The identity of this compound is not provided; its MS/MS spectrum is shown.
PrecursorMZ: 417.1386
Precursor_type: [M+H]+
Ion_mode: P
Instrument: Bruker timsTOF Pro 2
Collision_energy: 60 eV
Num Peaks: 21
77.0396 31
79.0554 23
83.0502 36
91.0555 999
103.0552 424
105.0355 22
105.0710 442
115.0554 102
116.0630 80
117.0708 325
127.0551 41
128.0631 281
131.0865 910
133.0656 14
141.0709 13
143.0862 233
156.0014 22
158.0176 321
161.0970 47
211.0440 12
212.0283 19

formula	C22H22ClFN2O3
smiles	O=C1C(NC(=O)C2(c3ccccc3)CCOCC2)CCN1c1ccc(F)c(Cl)c1
